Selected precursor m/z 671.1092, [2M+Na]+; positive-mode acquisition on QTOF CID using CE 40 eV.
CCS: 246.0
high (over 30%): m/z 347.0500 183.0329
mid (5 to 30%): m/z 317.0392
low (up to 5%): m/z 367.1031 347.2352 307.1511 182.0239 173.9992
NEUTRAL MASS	324.0602
FORMULA	C14H16N2O3S2
GROUPS	amide; thiophene
SMILES	CN(C(=O)CS(=O)Cc1cc(-c2cccs2)on1)C1CC1
